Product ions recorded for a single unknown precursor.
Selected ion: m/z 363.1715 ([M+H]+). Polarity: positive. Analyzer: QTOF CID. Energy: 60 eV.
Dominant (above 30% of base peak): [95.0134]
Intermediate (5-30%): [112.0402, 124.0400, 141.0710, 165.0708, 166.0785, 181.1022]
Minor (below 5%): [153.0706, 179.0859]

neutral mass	362.1630
precursor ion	C22H23N2O3+
fragments	166.0785 C13H10+, 165.0708 C13H9+, 95.0134 C5H3O2+
formula	C22H22N2O3
rdbe	13
groups	amide, benzene ring, pyrrolidine, furan
smiles	O=C(NCCC(=O)N1CCCC1c1cccc2ccccc12)c1ccco1
